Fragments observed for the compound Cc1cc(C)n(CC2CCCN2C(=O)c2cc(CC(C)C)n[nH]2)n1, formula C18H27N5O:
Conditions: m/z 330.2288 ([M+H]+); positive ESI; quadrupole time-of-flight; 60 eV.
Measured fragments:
80.037 (6, C4H4N2+), 84.081 (12, C5H10N+), 108.033 (21), 151.087 (100, C8H11N2O+), 191.106 (4, C10H13N3O+), 234.161 (3, C13H20N3O+)
Collision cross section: 186.7
